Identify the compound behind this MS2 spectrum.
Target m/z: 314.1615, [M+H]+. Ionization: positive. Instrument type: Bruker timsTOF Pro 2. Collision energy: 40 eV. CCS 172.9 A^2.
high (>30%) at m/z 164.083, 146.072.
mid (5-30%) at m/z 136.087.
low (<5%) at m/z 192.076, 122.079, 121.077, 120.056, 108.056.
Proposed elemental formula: C16H19N5O2. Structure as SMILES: Cc1ccnc(CNC(=O)C2CC(O)CN2c2ccncn2)c1.
